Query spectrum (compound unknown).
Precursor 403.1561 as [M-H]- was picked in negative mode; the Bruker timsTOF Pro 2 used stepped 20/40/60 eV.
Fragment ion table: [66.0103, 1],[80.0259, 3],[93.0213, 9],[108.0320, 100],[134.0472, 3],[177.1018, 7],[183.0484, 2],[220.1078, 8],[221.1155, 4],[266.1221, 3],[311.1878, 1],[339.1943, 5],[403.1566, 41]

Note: [M-H]- assumed; M = 403.1561 + 1.0073 = 404.1634 Da.
For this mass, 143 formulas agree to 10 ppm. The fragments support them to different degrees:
C18H24N6O3S +0.8 ppm, 100%
C18H22ClFN8 -1.5 ppm, 96%
C15H25FN6O4S -2.0 ppm, 100%
C16H26FN4O5P +2.2 ppm, 96%
C14H28F3N4O2PS +2.7 ppm, 100%
Tie-break: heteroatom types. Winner C18H24N6O3S (+0.8 ppm, RDBE 10); runner-up C15H25FN6O4S needs more element kinds.
Product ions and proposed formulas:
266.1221 C14H20NO2S-, loss of C4H3N5O
221.1155 C9H13N6O-, loss of C9H10O2S
134.0472 C5H4N5-, loss of C13H19NO3S
108.0320 C3H2N5-, loss of C15H21NO3S
Substructure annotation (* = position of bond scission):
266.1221 *C(CC(C)C)NS(=O)(=O)c1ccc(C(C)C)cc1
221.1155 *NC(CC(C)C)c1nc(-c2nnc[nH]2)no1
Confirmed: CC(C)CC(NS(=O)(=O)c1ccc(C(C)C)cc1)c1nc(-c2nnc[nH]2)no1 (C18H24N6O3S).
